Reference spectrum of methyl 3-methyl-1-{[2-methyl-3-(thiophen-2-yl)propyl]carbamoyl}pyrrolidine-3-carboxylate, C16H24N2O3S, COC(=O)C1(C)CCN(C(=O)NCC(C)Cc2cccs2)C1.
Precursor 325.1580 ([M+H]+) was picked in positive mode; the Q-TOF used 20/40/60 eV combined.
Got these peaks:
strong (>30%): 325.159 [C16H25N2O3S+] 144.103 [C7H14NO2+] 142.087 [C7H12NO2+] 84.081 [C5H10N+]
medium (5-30%): 170.082 [C8H12NO3+] 112.076 [C6H10NO+] 97.011 [C5H5S+] 83.073 [C5H9N+] 82.065 [C5H8N+]
weak (<5%): 293.132 [C15H21N2O2S+] 137.042 [C8H9S+] 115.076 [C6H11O2+] 98.097 [C6H12N+] 96.081 [C6H10N+] 68.050 [C4H6N+] 67.054 [C5H7+]
CCS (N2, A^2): 173.3
